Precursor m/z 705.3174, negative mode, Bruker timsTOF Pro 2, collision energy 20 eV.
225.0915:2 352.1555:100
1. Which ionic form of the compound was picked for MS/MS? [2M-H]-
2. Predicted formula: C21H23NO4
3. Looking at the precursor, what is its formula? C42H45N2O8-
4. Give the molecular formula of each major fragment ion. 352.1555 C21H22NO4-
5. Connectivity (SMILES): O=C(O)CC1CN(C(=O)c2ccccc2CCc2ccccc2)CCO1
6. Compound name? 2-{4-[2-(2-phenylethyl)benzoyl]morpholin-2-yl}acetic acid
